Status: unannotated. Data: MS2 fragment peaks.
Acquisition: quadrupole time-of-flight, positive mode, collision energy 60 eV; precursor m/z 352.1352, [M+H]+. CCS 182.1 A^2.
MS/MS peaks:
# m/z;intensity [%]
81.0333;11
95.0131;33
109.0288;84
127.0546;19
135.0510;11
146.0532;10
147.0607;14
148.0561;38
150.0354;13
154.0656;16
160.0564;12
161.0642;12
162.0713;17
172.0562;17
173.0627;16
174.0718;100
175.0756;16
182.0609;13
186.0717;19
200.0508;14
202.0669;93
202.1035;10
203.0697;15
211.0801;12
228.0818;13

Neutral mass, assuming [M+H]+: 352.1352 - 1.0073 = 351.1279 Da.
Accurate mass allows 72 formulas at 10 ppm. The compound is C21H18FNO3 (+2.4 ppm, 13 rings plus double bonds).
Given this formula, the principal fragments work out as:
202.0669 C12H9FNO+, loss of C9H10O2
174.0718 C11H9FN+, loss of C10H10O3
148.0561 C9H7FN+, loss of C12H12O3
109.0288 C6H5O2+, loss of C15H14FNO
95.0131 C5H3O2+, loss of C16H16FNO
Observed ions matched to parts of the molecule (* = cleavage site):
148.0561 *N1CCCc2ccc(F)cc21
109.0288 *Cc1ccoc1C(*)=O
Result: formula C21H18FNO3, SMILES O=C(c1occc1COc1ccccc1)N1CCCc2ccc(F)cc21
